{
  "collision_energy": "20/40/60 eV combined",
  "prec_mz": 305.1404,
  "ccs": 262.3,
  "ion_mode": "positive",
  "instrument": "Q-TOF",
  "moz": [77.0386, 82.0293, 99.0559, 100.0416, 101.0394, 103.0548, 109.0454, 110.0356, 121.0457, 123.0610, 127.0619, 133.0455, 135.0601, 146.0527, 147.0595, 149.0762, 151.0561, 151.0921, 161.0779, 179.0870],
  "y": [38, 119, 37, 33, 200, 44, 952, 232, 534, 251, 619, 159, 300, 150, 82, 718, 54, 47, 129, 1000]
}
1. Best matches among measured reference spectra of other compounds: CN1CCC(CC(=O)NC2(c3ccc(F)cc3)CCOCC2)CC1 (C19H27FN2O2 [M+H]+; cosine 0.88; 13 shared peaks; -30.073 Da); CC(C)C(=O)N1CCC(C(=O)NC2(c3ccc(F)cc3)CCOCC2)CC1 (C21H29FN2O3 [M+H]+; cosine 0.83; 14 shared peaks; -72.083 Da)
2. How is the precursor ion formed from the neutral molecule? [M+H]+
3. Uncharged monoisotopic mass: 304.1336
4. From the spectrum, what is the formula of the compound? C15H17FN4O2
5. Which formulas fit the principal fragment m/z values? 179.0870 C11H12FO+, 149.0762 C10H10F+, 127.0619 C4H7N4O+, 121.0457 C8H6F+, 109.0454 C7H6F+
6. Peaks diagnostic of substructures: 109.0454 = fluorobenzyl
7. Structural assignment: Cn1cc(C(=O)NC2(c3ccc(F)cc3)CCOCC2)nn1
